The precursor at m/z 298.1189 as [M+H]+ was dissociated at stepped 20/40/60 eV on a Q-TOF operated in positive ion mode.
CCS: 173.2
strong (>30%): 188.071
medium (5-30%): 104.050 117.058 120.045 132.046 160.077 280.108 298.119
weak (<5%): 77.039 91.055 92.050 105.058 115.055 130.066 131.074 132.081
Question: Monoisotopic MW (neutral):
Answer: 297.1113
Question: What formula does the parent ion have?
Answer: C16H16N3O3+
Question: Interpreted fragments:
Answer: 280.108 C16H14N3O2+, 188.071 C11H10NO2+, 160.077 C10H10NO+, 132.046 C8H6NO+, 120.045 C7H6NO+, 117.058 C8H7N+, 115.055 C9H7+, 104.050 C7H6N+
Question: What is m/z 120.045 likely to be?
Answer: C7H6NO+
Question: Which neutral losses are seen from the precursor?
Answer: H2O (water) to 280.108
Question: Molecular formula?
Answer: C16H15N3O3
Question: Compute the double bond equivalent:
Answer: 11
Question: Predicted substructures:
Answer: amide; lactam; phenol; benzene ring; pyridine
Question: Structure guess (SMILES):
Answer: O=C(Nc1ncccc1O)c1ccc(N2CCCC2=O)cc1
